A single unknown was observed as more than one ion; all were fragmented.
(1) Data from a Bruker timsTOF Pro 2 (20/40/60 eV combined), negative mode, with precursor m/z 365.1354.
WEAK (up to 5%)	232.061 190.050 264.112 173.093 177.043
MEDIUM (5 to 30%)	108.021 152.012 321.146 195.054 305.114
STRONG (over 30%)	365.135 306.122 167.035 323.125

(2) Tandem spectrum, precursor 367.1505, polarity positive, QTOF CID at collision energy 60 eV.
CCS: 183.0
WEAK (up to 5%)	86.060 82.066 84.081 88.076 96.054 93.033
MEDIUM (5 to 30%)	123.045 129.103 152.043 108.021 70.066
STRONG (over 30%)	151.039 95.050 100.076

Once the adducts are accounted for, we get 366.1427 from 365.1354 as [M-H]-, 366.1432 from 367.1505 as [M+H]+.
Suggest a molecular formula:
C17H22N2O7
What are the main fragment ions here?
from the [M-H]- precursor, 323.125 C15H19N2O6-; 306.122 C15H18N2O5-; 167.035 C8H7O4-; 152.012 C7H4O4-; 108.021 C6H4O2-
Resolved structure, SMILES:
COc1ccc(O)c(C(=O)N2CCOC(CN(CC(=O)O)C(C)=O)C2)c1
